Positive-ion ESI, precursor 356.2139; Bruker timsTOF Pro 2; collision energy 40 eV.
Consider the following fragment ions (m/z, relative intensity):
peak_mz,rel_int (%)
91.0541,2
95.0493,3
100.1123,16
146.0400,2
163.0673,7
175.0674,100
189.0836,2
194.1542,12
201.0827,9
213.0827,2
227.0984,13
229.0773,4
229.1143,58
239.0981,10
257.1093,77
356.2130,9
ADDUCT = [M+H]+
FORMULA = C21H26FN3O
FRAGMENTS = 257.1093 C15H14FN2O+; 239.0981 C15H12FN2+; 229.1143 C14H14FN2+; 227.0984 C14H12FN2+; 201.0827 C12H10FN2+; 194.1542 C12H20NO+; 175.0674 C10H8FN2+; 100.1123 C6H14N+
RDBE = 10
SMILES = CC1CCN(C(=O)C2CCN(c3nccc4ccc(F)cc34)CC2)CC1
